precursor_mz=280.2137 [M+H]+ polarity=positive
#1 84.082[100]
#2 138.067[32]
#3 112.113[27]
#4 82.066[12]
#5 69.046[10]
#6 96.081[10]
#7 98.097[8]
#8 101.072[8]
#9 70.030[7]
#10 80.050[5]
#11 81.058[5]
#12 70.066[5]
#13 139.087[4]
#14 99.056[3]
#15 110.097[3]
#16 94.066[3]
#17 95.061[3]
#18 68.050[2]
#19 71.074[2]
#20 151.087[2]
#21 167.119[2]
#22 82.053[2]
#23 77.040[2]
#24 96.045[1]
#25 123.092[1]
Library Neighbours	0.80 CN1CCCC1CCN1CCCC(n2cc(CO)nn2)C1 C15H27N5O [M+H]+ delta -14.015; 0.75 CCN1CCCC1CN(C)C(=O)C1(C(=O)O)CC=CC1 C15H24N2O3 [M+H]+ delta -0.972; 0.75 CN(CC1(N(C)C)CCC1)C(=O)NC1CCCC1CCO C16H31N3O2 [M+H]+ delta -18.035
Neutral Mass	279.2059
Formula	C14H25N5O
Fragments	138.067 C6H8N3O+; 112.113 C7H14N+; 84.082 C5H10N+
Smiles	CN(C)C1(CN(C)C(=O)NCCn2ccnc2)CCC1
Instrument	Bruker timsTOF Pro 2
Collision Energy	60 eV
Ccs	158.3
